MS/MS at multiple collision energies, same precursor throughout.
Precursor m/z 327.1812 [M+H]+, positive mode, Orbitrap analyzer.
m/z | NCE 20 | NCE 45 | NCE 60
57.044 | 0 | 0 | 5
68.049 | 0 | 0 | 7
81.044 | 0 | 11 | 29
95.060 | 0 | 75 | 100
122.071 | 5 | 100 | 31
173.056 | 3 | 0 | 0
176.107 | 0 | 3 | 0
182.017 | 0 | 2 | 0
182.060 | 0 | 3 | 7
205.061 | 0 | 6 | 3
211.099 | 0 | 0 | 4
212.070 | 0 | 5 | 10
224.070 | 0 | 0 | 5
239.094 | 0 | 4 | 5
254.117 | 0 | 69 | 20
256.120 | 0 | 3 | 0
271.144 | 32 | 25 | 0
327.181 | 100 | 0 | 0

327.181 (C18H23N4O2+) rules the low-energy spectrum, and 95.060 (C5H7N2+) rules the high-energy one.
- Annotated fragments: 122.071 C6H8N3+; 95.060 C5H7N2+
- Predicted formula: C18H22N4O2
- SMILES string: CNc1nc(C)cc(C(=O)N2CCCCc3c(OC)cccc32)n1
